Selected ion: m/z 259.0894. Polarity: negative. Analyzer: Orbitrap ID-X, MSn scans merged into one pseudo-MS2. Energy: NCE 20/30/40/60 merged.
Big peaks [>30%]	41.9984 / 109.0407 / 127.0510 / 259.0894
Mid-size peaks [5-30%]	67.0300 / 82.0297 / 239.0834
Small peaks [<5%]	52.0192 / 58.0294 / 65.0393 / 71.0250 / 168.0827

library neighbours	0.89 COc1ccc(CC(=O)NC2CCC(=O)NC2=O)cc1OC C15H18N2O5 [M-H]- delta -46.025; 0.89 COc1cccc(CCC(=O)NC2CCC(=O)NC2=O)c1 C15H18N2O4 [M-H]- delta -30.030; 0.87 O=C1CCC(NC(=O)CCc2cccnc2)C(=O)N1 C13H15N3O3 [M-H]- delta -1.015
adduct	[M-H]-
candidate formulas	C7H13FN8S (-0.4 ppm), C16H17ClO (-0.4 ppm), C8H19Cl2FN4 (-1.6 ppm), C11H14F2N2O3 (-2.2 ppm), C12H18FO3P (-4.2 ppm); 12 CHNOPSFCl formulas within 5 ppm
formula	C11H14F2N2O3
fragments	127.0510 C5H7N2O2-; 109.0407 C5H5N2O-; 41.9984 CNO-
smiles	O=C1CCC(NC(=O)C2CCC(F)(F)C2)C(=O)N1
